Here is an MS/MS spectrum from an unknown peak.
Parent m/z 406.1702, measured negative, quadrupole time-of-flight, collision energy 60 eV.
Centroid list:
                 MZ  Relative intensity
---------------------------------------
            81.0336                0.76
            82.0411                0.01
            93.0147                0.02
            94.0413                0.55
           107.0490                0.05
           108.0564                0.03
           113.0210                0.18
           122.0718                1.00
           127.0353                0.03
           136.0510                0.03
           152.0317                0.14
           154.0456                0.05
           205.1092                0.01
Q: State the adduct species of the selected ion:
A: [M+HCOO]-
Q: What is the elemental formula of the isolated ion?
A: C19H22F2N5O3-
Q: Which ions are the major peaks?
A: 152.0317 C8H4F2N-; 122.0718 C6H8N3-; 113.0210 C6H3F2-; 94.0413 C4H4N3-; 81.0336 C5H5O-
Q: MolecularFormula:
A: C18H21F2N5O
Q: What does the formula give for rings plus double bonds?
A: 10
Q: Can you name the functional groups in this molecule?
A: amide, tertiary amine, benzene ring, aryl fluoride
Q: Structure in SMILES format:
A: O=C(NCC1CN(Cc2ccc(F)c(F)c2)C1)C1CCc2nncn2C1
